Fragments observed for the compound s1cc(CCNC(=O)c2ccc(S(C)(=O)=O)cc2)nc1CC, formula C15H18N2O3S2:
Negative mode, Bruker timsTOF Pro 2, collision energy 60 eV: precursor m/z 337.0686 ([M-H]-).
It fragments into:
MZ	63.964	76.032	78.986	92.031	132.044	133.044	139.994	148.040	155.014	155.016	155.021	194.081
abundance	27.2	4.4	74.4	3.0	4.2	3.6	100.0	47.2	2.2	7.1	2.4	3.8
ann	O2S-	C6H4-	CH3O2S-	-	C8H6NO-	-	C6H4O2S-	-	-	C7H7O2S-	-	-
Collision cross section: 187.7
